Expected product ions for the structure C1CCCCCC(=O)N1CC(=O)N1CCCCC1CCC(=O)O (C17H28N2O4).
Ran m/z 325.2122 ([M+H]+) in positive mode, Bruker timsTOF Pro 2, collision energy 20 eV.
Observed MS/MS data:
[140.108, 15] <C8H14NO+> / [158.118, 9] <C8H16NO2+> / [168.103, 100] <C9H14NO2+>
